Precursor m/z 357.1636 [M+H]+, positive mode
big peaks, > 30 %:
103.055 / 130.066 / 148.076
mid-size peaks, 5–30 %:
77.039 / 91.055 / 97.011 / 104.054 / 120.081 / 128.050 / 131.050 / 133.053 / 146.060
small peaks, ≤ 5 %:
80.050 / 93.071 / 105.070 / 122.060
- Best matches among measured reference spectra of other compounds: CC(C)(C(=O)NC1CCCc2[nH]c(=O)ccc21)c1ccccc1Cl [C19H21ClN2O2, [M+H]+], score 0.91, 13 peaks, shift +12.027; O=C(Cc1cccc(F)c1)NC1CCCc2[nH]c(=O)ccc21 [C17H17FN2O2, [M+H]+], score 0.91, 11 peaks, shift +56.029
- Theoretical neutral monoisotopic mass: 356.1558
- Formula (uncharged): C20H24N2O2S
- Ion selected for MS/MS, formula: C20H25N2O2S+
- How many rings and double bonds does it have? 10
- Enter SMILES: O=C(NC1CCCc2[nH]c(=O)ccc21)C1(c2cccs2)CCCCC1
- Which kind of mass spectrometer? Bruker timsTOF Pro 2
- Energy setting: 60 eV
- Collision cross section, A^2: 187.8
